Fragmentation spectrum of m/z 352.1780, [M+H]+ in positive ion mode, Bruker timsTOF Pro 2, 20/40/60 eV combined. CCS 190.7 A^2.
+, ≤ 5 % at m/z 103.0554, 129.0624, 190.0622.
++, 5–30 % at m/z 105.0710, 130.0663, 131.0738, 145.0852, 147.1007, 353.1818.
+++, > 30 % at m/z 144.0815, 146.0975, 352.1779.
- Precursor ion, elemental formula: C19H22N5O2+
- Empirical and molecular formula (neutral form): C19H21N5O2
- Groups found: amide, tertiary amine, benzene ring, pyrazole
- Connectivity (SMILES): Cc1oc(-c2cnn(C)c2)nc1C(=O)NC1CN(C)Cc2ccccc21
